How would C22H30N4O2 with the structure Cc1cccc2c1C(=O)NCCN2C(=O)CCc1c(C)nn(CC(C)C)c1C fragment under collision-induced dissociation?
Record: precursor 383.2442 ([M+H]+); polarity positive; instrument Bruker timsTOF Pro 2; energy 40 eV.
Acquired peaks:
```
165.139   1000 (C10H17N2+),
109.076   300 (C6H9N2+),
177.103   143 (C10H13N2O+),
383.245   129 (C22H31N4O2+),
207.150   67 (C12H19N2O+),
151.087   48 (C8H11N2O+),
132.081   34 (C9H10N+),
159.092   32 (C10H11N2+),
327.182   32 (C18H23N4O2+)
```
